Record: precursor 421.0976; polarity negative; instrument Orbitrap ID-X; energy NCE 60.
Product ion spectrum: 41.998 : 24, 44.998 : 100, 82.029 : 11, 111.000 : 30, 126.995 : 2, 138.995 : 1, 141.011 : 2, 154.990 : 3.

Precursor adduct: [M+HCOO]-. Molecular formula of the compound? C19H18ClFN2O3. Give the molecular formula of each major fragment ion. 82.029 C4H4NO-, 41.998 CNO-. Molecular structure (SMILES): C1C(CNC(=O)c2cc(Cl)ccc2OC)CC(=O)N1c1ccc(F)cc1.
